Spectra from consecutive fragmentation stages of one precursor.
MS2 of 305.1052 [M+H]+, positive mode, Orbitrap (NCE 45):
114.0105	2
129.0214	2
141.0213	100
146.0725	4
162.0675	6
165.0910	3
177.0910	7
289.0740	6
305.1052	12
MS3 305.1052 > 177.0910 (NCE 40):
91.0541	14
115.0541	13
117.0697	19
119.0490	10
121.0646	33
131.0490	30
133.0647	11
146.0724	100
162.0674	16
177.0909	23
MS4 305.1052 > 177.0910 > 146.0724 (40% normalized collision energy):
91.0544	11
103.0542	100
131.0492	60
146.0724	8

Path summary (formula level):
C16H18ClN2O2+ -(C5H5ClN2)-> C11H13O2+ -(CH3O)-> C10H10O+
FORMULA: C16H17ClN2O2
SMILES: COc1cc2c(cc1OC)CN(c1ccncc1Cl)CC2
